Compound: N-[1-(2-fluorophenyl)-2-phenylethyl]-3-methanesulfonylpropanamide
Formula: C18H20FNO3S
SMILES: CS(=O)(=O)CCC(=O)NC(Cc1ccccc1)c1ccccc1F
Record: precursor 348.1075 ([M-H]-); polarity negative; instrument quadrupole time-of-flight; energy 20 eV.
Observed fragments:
(63.963, 10) (O2S-)
(78.986, 100) (CH3O2S-)
(132.013, 5) (C4H6NO2S-)
(195.082, 6)
(222.093, 29) (C15H12NO-)
(257.053, 56) (C11H12FNO3S-)
(348.108, 67) (C18H19FNO3S-)
